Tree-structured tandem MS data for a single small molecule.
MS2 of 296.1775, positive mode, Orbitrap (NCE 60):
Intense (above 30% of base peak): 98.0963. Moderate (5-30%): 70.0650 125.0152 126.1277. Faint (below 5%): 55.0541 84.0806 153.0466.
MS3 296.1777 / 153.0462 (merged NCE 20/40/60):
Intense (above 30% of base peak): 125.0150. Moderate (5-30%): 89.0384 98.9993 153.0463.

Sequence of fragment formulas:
C17H27ClNO+, minus C8H17NO gives C9H10Cl+
Ion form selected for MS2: [M+H]+. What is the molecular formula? C17H26ClNO. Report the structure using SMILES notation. Clc1ccc(CCCOCCCN2CCCCC2)cc1. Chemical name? Pitolisant.
